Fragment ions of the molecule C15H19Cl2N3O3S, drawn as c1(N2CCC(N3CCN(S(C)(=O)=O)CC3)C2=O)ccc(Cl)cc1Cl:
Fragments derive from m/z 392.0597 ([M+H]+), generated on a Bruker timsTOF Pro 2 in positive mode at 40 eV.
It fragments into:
Minor, <5%: m/z 192.0220; 243.0463; 229.0296 [C10H11Cl2N2+]; 85.0773 [C4H9N2+]; 111.0925 [C6H11N2+]; 112.1000 [C6H12N2+]; 270.0326; 269.0249 [C12H11Cl2N2O+]; 203.0855 [C8H15N2O2S+]; 226.9911
Intermediate, 5-30%: m/z 257.0251 [C11H11Cl2N2O+]; 229.0057; 227.9998; 283.0412 [C13H13Cl2N2O+]; 314.0825 [C14H18Cl2N3O+]; 284.0485; 113.1083 [C6H13N2+]
Dominant, >30%: m/z 173.9880; 191.0856; 271.0407 [C12H13Cl2N2O+]
CCS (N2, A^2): 189.7
